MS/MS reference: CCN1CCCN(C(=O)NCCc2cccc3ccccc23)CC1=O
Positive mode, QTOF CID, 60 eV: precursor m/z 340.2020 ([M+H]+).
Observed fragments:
over 30%: 72.081
5 to 30%: 155.087,154.079,153.071,127.055,84.081,78.046,77.039,70.065,67.055
Collision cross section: 173.3
